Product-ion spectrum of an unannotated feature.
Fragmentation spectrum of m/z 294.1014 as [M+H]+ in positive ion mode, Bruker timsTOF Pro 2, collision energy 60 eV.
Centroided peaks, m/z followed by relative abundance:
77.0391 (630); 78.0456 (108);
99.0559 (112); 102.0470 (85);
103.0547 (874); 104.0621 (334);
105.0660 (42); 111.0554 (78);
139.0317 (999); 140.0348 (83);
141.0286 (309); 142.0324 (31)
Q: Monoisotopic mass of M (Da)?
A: 293.0931
Q: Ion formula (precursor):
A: C14H17ClN3O2+
Q: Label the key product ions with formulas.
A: 139.0317 C8H8Cl+; 103.0547 C8H7+; 77.0391 C6H5+
Q: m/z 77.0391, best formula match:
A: C6H5+
Q: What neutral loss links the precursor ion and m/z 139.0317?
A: C6H9N3O2
Q: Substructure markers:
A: 77.0391 = phenyl
Q: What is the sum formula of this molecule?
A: C14H16ClN3O2
Q: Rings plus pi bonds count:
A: 8
Q: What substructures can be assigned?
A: amide; benzene ring; aryl chloride
Q: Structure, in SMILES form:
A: Cc1noc(CCNC(=O)Cc2ccc(C)c(Cl)c2)n1
